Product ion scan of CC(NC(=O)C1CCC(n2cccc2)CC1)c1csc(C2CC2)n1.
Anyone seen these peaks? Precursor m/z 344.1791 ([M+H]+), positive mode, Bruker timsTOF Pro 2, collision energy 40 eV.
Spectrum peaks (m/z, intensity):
mz  rel_int (%)
81.070  3
85.011  9
124.022  3
152.054  100
154.050  5
176.108  7
CCS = 184.1
